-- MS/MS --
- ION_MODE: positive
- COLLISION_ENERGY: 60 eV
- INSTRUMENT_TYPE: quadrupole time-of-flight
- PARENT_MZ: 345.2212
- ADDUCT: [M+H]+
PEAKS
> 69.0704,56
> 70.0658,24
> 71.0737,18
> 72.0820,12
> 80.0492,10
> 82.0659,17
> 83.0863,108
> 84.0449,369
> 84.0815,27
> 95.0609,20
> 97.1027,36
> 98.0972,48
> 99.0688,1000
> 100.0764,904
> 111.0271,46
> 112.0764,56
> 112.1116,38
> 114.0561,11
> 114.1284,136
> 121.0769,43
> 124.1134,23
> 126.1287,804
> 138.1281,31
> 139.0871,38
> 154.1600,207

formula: C17H32N2O3S
precursor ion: C17H33N2O3S+
groups: amide, sulfone, tertiary amine, piperidine
name: 2-(cyclopentanesulfonyl)-N-[1-(3,5-dimethylpiperidin-1-yl)propan-2-yl]acetamide
smiles: CC1CC(C)CN(CC(C)NC(=O)CS(=O)(=O)C2CCCC2)C1
